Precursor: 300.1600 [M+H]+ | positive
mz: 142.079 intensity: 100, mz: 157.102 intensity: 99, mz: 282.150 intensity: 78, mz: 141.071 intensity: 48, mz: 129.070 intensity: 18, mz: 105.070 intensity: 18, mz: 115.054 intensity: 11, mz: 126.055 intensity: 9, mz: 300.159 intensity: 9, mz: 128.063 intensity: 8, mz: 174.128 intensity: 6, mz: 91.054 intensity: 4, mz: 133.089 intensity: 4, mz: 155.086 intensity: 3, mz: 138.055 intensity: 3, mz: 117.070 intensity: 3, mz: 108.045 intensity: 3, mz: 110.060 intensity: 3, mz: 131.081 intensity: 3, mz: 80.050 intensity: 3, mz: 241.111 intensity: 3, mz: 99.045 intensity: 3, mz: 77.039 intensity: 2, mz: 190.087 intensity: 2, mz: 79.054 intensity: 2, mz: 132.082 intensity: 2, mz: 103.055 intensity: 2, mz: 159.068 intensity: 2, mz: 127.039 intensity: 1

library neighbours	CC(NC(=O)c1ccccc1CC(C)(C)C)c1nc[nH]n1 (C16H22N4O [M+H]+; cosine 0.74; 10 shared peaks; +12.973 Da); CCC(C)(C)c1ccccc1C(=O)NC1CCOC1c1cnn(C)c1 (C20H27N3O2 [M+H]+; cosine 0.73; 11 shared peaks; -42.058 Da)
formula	C18H21NO3
groups	carboxylic acid, amide, benzene ring, piperidine, pyrrolidine
smiles	Cc1ccc(C23CC2CN(C(=O)C2CCC2C(=O)O)C3)cc1
name	rac-(1R,2S)-2-[1-(4-methylphenyl)-3-azabicyclo[3.1.0]hexane-3-carbonyl]cyclobutane-1-carboxylic acid
instrument	Bruker timsTOF Pro 2
collision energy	stepped 20/40/60 eV
ccs	174.9
